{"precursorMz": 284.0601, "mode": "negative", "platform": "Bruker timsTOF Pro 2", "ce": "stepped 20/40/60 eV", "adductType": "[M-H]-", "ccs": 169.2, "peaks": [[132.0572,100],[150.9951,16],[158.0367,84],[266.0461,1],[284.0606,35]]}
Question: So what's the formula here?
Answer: C15H12ClN3O
Question: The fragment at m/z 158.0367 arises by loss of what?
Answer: C7H7Cl
Question: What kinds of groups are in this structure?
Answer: amide, benzene ring, imidazole, aryl chloride
Question: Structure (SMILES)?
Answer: O=C(Cc1ccc(Cl)cc1)Nc1nc2ccccc2[nH]1
